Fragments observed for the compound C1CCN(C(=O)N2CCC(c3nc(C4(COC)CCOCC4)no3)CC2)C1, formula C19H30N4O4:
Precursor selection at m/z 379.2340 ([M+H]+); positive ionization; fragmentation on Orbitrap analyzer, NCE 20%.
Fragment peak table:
[
* 98.060|1000 C5H8NO+
* 112.075|71 C6H10NO+
* 140.070|81
* 209.128|225 C11H17N2O2+
* 276.135|167 C14H18N3O3+
* 379.234|892 C19H31N4O4+
]
